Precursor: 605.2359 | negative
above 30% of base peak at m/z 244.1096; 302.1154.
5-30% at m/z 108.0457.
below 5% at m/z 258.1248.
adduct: [2M-H]-
neutral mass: 303.1219
formula: C15H17N3O4
fragments: 302.1154 C15H16N3O4-; 244.1096 C13H14N3O2-; 108.0457 C6H6NO-
smiles: CCn1ccc(CC(=O)Nc2cccc(OCC(=O)O)c2)n1
instrument: Bruker timsTOF Pro 2
collision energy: 20/40/60 eV combined
ccs: 227.2
